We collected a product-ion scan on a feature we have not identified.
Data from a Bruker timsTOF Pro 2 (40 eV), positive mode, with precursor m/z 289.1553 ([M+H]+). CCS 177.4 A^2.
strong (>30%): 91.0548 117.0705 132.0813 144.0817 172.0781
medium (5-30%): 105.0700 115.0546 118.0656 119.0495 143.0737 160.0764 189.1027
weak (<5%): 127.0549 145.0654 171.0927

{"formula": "C16H20N2O3", "smiles": "Cc1ccc(-c2cc(CNC(C)(C)CC(=O)O)on2)cc1"}
